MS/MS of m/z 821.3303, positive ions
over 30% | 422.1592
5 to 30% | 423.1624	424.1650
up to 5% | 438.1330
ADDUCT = [2M+Na]+
FORMULA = C23H21N5O2
INSTRUMENT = Bruker timsTOF Pro 2
COLLISION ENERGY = 40 eV
CCS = 281.2
